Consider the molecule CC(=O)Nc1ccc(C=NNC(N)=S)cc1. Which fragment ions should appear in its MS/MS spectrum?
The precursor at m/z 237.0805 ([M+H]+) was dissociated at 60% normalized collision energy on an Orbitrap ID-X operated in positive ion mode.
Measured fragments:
**>30%** 65.0385, 119.0604, 120.0682, 121.0760
**5-30%** 43.0178, 61.0106, 92.0494, 93.0334, 93.0571, 94.0650, 95.0491, 134.0600
